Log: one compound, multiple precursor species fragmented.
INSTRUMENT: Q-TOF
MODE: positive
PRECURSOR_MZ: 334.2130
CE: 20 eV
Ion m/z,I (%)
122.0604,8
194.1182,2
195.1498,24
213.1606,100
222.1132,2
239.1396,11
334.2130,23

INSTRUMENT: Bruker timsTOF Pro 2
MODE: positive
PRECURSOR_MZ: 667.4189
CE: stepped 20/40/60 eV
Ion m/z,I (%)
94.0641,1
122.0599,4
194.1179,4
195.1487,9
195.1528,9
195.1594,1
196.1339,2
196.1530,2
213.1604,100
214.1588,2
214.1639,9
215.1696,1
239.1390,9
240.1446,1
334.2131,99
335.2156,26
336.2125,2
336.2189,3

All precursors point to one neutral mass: 333.2057 from 334.2130 as [M+H]+; 333.2058 from 667.4189 as [2M+H]+.
Question: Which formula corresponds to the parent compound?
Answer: C18H27N3O3
Question: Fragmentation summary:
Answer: from the [M+H]+ precursor, 239.1396 C12H19N2O3+, 213.1606 C11H21N2O2+, 195.1498 C11H19N2O+, 122.0604 C7H8NO+
Question: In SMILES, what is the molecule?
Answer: Cc1cc(C)c(C(=O)N2CCC(CC3OCCC3C(N)=O)CC2)[nH]1
